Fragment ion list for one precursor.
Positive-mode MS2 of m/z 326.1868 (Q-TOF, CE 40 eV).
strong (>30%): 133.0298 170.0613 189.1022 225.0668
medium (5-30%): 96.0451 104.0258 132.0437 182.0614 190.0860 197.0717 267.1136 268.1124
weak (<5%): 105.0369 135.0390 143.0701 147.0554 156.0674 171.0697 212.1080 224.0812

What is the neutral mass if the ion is [M+H]+? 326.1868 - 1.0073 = 325.1795 Da.
Candidates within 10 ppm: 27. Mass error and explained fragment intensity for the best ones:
C12H23N9S -0.6 ppm, 92%
C19H23N3O2 +1.5 ppm, 96%
C9H24FN9OS -4.1 ppm, 74%
C14H24ClN7 +4.2 ppm, 76%
Best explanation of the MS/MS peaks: C19H23N3O2 (+1.5 ppm, RDBE 10).
Fragment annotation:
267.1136 C16H15N2O2+, loss of C3H9N
225.0668 C13H9N2O2+, loss of C6H15N
197.0717 C12H9N2O+, loss of C7H15NO
190.0860 C11H12NO2+, loss of C8H12N2
189.1022 C11H13N2O+, loss of C8H11NO
182.0614 C12H8NO+, loss of C7H16N2O
170.0613 C11H8NO+, loss of C8H16N2O
133.0298 C8H5O2+, loss of C11H19N3
132.0437 C8H6NO+, loss of C11H18N2O
Explained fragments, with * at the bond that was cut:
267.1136 *C(=O)c1cccc(C(=O)N(c2cccnc2)C(C)C)c1
225.0668 *C(=O)c1cccc(C(=O)N(*)c2cccnc2)c1
197.0717 *c1cccc(C(=O)N(*)c2cccnc2)c1
190.0860 *C(=O)c1cccc(C(=O)NCCC)c1
This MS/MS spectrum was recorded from CCCNC(=O)c1cccc(C(=O)N(c2cccnc2)C(C)C)c1, which has the formula C19H23N3O2.
